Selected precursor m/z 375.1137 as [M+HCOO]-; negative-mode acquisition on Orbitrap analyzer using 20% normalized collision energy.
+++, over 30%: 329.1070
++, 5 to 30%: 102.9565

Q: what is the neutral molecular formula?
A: C16H18N4O2S
Q: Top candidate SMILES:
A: C=CCNC(=O)CNC(=O)c1cccc(-n2ccnc2SC)c1
